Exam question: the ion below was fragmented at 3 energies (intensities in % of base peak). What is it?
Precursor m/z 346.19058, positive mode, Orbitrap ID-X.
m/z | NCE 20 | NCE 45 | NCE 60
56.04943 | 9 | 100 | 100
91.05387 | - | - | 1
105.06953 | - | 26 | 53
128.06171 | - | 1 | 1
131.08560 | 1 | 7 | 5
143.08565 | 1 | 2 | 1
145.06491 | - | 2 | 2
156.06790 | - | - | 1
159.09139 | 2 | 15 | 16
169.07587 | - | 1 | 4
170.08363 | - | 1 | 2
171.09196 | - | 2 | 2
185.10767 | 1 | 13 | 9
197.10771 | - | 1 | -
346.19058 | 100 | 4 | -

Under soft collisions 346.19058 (C22H24N3O+) leads; under hard collisions 56.04943 (C3H6N+) leads.
{"adduct": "[M+H]+", "formula": "C22H23N3O", "smiles": "Cc1cccc(CC(=O)N2CC(n3c(C4CC4)nc4ccccc43)C2)c1"}
